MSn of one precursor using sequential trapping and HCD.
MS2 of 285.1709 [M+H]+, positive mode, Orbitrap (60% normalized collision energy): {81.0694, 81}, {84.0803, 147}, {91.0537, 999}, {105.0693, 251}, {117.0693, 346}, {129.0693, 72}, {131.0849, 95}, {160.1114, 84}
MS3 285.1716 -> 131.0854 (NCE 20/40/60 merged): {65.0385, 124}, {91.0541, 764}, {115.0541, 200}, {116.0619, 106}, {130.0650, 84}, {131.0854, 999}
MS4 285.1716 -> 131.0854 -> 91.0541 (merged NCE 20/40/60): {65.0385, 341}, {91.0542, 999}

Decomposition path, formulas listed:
C16H21N4O+ -(C6H10N4O)-> C10H11+ -(C3H4)-> C7H7+
Question: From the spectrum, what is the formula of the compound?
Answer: C16H20N4O
Question: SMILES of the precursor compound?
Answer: Cn1nncc1C(=O)N1CCCC(C)(c2ccccc2)C1
